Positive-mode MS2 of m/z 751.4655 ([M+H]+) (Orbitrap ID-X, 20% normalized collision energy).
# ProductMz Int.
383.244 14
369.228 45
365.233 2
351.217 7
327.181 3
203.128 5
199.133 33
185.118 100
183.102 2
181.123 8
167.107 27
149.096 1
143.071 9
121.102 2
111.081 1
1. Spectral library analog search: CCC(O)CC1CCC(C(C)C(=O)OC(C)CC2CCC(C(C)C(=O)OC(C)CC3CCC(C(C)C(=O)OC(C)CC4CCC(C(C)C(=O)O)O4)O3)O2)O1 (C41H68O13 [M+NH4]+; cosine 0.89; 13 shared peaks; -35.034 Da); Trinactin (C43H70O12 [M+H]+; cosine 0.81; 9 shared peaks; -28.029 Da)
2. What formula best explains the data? C41H66O12
3. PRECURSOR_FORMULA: C41H67O12+
4. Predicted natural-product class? Polyketides > Polyethers > Macrotetrolides
5. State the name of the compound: Monactin
6. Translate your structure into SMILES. CCC1CC2CCC(O2)C(C)C(=O)OC(C)CC2CCC(O2)C(C)C(=O)OC(C)CC2CCC(O2)C(C)C(=O)OC(C)CC2CCC(O2)C(C)C(=O)O1
